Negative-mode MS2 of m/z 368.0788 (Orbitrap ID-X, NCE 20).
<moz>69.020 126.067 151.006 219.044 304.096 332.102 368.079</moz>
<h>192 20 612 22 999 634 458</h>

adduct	[M+Cl]-
formula	C14H16ClN7O
rdbe	10
smiles	O=C(CCCn1cnnn1)NCCn1cnc2cc(Cl)ccc21
